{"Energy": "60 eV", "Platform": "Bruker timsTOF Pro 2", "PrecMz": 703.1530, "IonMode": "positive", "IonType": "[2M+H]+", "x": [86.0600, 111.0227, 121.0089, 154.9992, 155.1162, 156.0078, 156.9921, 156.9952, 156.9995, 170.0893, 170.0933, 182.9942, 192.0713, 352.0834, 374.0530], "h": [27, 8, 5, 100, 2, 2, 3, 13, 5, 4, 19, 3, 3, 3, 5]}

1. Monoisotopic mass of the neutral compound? 351.0711
2. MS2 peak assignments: 170.0933 C7H12N3O2+; 154.9992 C7H7S2+; 86.0600 C4H8NO+
3. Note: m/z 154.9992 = C7H7S2+
4. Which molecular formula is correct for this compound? C15H17N3O3S2
5. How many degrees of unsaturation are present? 9
6. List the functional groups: amide, alcohol, thioether, pyrrolidine, thiophene
7. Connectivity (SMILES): c1cc2c(s1)CCSC2C(=O)N1CC(O)CC1c1nc(C)no1
